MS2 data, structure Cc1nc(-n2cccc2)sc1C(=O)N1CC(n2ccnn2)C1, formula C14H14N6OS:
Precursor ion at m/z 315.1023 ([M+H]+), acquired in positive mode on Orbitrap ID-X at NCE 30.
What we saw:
#Peak m/z	Abundance
56.0494	49
163.0324	81
164.0402	77
190.0194	29
191.0272	999
192.0716	58
232.0540	121
246.0697	33
